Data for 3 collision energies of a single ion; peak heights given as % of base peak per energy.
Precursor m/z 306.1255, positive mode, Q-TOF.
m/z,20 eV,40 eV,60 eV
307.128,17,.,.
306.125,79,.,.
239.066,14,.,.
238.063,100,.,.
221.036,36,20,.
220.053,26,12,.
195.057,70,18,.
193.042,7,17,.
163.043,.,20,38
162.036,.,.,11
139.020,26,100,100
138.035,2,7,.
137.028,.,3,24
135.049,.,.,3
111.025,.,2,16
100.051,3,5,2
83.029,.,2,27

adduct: [M+H]+
fragments: 238.063 C10H9FN3O3+, 221.036 C10H6FN2O3+, 220.053 C10H7FN3O2+, 195.057 C9H8FN2O2+, 193.042 C9H6FN2O2+, 162.036 C9H5FNO+, 111.025 C6H4FO+, 83.029 C5H4F+
formula: C15H16FN3O3
smiles: O=C(Cc1noc(-c2ccc(O)cc2F)n1)NC1CCCC1
